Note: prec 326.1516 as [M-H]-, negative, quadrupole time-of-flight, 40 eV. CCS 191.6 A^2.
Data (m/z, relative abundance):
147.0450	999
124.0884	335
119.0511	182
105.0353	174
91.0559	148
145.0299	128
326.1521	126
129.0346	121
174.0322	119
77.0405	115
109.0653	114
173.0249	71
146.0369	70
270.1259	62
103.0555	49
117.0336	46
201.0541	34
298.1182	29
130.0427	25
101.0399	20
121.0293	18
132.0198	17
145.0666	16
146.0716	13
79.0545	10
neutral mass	327.1583
precursor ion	C18H20N3O3-
formula	C18H21N3O3
rdbe	10
smiles	Cc1nn(C)c(NC(=O)C2CC2c2ccc3c(c2)OCCO3)c1C
name	2-(2,3-dihydro-1,4-benzodioxin-6-yl)-N-(1,3,4-trimethyl-1H-pyrazol-5-yl)cyclopropane-1-carboxamide
